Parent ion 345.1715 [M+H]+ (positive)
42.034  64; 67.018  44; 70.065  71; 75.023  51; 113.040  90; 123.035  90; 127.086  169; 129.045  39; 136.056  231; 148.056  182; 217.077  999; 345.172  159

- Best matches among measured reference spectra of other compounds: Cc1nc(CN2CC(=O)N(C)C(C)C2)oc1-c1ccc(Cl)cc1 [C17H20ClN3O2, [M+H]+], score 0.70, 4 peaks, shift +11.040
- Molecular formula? C18H21FN4O2
- Suggested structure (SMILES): Cc1nn(-c2ccc(F)cc2)c(C)c1C(=O)N1CC(=O)N(C)C(C)C1
- Which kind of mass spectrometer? Orbitrap ID-X, MSn scans merged into one pseudo-MS2
- CE: NCE 20/30/40/60 merged
